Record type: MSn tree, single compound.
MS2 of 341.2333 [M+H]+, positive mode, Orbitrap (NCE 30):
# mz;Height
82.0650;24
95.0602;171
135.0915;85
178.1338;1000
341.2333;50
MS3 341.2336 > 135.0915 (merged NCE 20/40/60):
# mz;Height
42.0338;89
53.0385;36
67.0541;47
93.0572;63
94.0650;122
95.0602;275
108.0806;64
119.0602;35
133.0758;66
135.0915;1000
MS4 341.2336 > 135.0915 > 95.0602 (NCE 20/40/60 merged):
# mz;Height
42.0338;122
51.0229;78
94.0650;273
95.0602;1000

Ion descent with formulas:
C20H29N4O+ -(C12H18N2O)-> C8H11N2+ -(C3H4)-> C5H7N2+
{"formula": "C20H28N4O", "smiles": "CC(C)c1ccccc1NC(=O)CN1CCC(Cc2cnn(C)c2)C1"}
